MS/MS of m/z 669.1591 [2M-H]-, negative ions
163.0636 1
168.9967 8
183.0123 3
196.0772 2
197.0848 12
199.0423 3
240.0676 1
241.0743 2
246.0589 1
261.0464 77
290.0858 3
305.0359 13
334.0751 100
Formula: C16H17NO5S
Fragments: 334.0751 C16H16NO5S-; 199.0423 C9H11O3S-; 183.0123 C8H7O3S-; 168.9967 C7H5O3S-
Smiles: C(C)Oc1ccc(S(=O)(=O)Nc2cccc(C(=O)O)c2)cc1C
Instrument: Bruker timsTOF Pro 2
Collision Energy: 60 eV
Ccs: 237.0
